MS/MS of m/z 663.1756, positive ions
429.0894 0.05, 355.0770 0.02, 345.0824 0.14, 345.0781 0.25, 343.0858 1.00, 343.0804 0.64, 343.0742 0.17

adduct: [2M+Na]+
formula: C16H17ClN2O3
instrument: Bruker timsTOF Pro 2
collision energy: 20 eV
ccs: 244.2
